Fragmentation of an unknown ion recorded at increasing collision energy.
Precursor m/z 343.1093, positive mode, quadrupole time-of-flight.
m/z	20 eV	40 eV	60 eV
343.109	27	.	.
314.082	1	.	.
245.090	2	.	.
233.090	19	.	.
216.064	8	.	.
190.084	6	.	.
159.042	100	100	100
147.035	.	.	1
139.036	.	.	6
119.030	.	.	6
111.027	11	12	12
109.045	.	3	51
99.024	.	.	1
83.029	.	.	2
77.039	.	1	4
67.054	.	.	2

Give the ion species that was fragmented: [M+H]+
Which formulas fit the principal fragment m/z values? 233.090 C10H12F3N2O+; 159.042 C8H6F3+; 111.027 C6H7S+; 109.045 C7H6F+
Formula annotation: C16H17F3N2OS
2D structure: CN(Cc1ccc(C(F)(F)F)cc1)C(=O)NCCc1cccs1
